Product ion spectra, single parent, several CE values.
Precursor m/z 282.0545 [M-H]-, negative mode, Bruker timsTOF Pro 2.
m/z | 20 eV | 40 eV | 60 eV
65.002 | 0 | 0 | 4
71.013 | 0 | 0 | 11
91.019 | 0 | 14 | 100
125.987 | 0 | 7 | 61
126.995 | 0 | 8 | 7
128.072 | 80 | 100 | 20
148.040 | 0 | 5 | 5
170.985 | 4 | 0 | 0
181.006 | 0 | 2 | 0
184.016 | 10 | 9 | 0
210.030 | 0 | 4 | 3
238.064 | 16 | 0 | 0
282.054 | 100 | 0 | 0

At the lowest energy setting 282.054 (C13H13ClNO4-) is the base peak; at the highest, 91.019 (C6H3O-) is.
{"formula": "C13H14ClNO4", "smiles": "CN(C(=O)c1ccc(O)c(Cl)c1)C1CC(C(=O)O)C1"}
